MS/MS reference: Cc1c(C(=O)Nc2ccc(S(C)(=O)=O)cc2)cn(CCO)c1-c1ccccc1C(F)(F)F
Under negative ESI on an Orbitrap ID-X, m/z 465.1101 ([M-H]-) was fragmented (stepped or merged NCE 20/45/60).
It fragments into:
68.995: 0.82
155.004: 0.40
168.081: 0.22
170.027: 0.99
224.068: 0.40
286.110: 0.34
365.095: 0.82
465.108: 1.00
